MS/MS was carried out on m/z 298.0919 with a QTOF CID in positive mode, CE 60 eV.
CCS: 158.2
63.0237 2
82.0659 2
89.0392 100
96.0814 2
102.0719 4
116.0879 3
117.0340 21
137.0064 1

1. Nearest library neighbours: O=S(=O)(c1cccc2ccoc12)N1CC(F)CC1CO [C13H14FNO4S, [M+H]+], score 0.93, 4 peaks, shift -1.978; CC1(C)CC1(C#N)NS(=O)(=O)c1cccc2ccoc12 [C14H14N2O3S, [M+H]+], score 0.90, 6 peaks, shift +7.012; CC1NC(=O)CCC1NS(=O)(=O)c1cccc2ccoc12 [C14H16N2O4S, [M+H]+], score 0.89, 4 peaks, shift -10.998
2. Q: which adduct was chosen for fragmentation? [M+H]+
3. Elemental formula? C14H16FNO3S
4. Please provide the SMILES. CC1(F)CCCN(S(=O)(=O)c2cccc3ccoc23)C1
5. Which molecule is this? 1-(1-benzofuran-7-sulfonyl)-3-fluoro-3-methylpiperidine
